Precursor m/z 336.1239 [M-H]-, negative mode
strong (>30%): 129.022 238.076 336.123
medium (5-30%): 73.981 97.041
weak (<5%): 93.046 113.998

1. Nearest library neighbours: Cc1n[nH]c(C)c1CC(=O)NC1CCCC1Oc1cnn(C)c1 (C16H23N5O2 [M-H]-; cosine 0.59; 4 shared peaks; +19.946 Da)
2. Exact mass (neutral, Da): 337.1306
3. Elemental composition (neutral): C15H20ClN5O2
4. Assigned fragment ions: 238.076 C11H13ClN3O-; 129.022 C5H6ClN2-; 97.041 C4H5N2O-
5. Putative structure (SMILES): C(C)c1n[nH]c(C(=O)NC2CCCC2Oc2cnn(C)c2)c1Cl
6. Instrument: Bruker timsTOF Pro 2
7. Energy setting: stepped 20/40/60 eV
8. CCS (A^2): 178.6
